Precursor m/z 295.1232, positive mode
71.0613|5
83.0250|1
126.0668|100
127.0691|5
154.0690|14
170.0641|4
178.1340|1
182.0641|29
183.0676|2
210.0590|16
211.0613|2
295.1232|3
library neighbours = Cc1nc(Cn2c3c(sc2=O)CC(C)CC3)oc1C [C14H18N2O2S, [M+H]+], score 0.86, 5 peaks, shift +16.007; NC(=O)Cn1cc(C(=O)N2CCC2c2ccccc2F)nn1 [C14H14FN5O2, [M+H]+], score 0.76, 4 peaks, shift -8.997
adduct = [M+H]+
neutral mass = 294.1150
candidate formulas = C11H12F2N8 (+2.1 ppm), C13H18N4O2S (+3.0 ppm), C6H18F3N6O2P (-7.4 ppm); 32 CHNOPSFCl formulas within 10 ppm
formula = C13H18N4O2S
fragments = 182.0641 C9H12NOS+; 170.0641 C8H12NOS+; 154.0690 C8H12NS+; 126.0668 C5H8N3O+
smiles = CC1CCc2c(sc(=O)n2Cc2nc(N(C)C)no2)C1
instrument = Bruker timsTOF Pro 2
collision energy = 20 eV
ccs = 239.4
